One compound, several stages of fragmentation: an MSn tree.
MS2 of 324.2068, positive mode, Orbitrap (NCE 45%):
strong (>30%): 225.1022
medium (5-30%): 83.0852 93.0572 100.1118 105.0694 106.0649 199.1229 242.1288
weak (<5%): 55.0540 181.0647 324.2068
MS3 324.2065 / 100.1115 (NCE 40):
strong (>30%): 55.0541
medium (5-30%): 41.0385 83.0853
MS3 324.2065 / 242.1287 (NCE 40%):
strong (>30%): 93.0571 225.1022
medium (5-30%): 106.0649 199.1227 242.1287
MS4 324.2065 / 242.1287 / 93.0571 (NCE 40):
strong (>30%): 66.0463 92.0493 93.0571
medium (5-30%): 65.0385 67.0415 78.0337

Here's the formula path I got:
C20H26N3O+, minus C14H12N2O gives C6H14N+
C20H26N3O+, minus C6H10 gives C14H16N3O+, minus C8H9N2O gives C6H7N+
Which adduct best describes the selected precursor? [M+H]+
MolecularFormula: C20H25N3O
Name: N-cyclohexyl-N'-{3-[2-(2-pyridinyl)ethyl]phenyl}urea
Compound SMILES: O=C(Nc1cccc(CCc2ccccn2)c1)NC1CCCCC1
